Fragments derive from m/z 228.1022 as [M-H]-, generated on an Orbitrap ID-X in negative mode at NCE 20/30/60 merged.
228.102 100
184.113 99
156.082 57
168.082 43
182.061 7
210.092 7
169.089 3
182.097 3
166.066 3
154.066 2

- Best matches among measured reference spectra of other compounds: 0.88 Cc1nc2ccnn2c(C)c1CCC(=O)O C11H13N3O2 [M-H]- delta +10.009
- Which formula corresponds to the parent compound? C14H15NO2
- Losses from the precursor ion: H2O (water) to 210.092; CO2 (carbon dioxide) to 184.113; C2H4O2 (acetic acid) to 168.082
- Proper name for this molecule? 2-(2,3,4,9-tetrahydro-1H-carbazol-1-yl)acetic acid
- Structure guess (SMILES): c1ccc2[nH]c3c(c2c1)CCCC3CC(=O)O
